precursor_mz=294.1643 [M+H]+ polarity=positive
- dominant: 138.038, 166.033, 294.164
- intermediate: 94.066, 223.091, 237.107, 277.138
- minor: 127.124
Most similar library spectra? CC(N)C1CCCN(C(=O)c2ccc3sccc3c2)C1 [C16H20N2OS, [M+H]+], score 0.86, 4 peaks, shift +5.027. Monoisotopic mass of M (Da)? 293.1562. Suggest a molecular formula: C15H23N3OS. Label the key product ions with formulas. 277.138 C15H21N2OS+; 237.107 C12H17N2OS+; 223.091 C11H15N2OS+; 166.033 C8H8NOS+; 138.038 C7H8NS+; 127.124 C7H15N2+; 94.066 C6H8N+. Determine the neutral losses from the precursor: H3N (ammonia) to 277.138. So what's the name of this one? rac-(3R,5S)-1-[2-(cyclopropylmethyl)-1,3-thiazole-5-carbonyl]-3-ethyl-5-methylpiperazine. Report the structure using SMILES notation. CCC1CN(C(=O)c2cnc(CC3CC3)s2)CC(C)N1. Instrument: Bruker timsTOF Pro 2. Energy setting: 20/40/60 eV combined. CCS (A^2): 178.4.
